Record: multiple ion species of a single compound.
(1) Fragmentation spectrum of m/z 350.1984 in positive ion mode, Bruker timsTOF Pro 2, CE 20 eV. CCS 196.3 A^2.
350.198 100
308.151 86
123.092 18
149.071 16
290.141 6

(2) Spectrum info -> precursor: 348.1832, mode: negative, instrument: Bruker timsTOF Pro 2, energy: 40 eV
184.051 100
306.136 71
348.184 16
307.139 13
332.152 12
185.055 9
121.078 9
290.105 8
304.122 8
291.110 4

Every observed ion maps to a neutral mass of 349.1911 from 350.1984 as [M+H]+; 349.1905 from 348.1832 as [M-H]-.
Q: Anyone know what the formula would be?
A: C20H23N5O
Q: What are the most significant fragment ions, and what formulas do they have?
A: from the [M+H]+ precursor, 308.151 C17H18N5O+; 290.141 C17H16N5+; 149.071 C8H9N2O+; 123.092 C7H11N2+
Q: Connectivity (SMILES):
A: CC(C)n1nc(-c2ccccc2)cc1NC(=O)c1ccc(N(C)C)nc1
